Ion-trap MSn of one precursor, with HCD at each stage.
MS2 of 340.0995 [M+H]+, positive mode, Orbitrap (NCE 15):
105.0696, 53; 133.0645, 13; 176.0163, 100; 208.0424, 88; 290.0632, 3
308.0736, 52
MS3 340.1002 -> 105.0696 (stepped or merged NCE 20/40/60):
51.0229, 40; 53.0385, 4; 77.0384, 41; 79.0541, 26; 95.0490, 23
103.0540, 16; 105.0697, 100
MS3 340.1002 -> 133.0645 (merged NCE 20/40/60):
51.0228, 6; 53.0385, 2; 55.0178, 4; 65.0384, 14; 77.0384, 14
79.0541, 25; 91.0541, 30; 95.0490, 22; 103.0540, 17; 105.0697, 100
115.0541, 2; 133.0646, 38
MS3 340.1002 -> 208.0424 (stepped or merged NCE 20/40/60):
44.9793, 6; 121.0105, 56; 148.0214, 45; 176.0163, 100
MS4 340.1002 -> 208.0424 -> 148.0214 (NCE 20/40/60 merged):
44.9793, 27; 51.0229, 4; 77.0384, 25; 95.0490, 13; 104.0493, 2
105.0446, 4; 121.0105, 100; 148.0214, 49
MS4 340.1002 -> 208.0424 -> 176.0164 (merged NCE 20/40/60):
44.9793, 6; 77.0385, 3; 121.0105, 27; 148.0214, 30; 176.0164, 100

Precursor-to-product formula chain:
C19H18NO3S+ -(C11H9NO3S)-> C8H9+
C19H18NO3S+ -(C10H9NO2S)-> C9H9O+
C19H18NO3S+ -(C9H8O)-> C10H10NO2S+ -(C2H4O2)-> C8H6NS+
C19H18NO3S+ -(C9H8O)-> C10H10NO2S+ -(CH4O)-> C9H6NOS+
{"formula": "C19H17NO3S", "smiles": "COC(=O)c1sc2ccccc2c1NC(=O)CCc1ccccc1"}
